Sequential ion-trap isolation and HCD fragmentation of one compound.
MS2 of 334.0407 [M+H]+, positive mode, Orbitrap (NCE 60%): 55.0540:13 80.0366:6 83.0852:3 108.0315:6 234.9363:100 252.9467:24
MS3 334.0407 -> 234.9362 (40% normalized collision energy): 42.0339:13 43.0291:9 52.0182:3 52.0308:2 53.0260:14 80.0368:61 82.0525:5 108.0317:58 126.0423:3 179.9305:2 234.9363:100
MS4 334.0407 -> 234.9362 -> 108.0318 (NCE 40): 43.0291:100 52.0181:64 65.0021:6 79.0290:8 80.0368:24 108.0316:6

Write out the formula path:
C11H17IN3O+ -(C6H13N)-> C5H4IN2O+ -(I)-> C5H4N2O+
Formula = C11H16IN3O
Name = N-cyclohexyl-4-iodo-1-methyl-1H-pyrazole-3-carboxamide
Smiles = Cn1cc(I)c(C(=O)NC2CCCCC2)n1
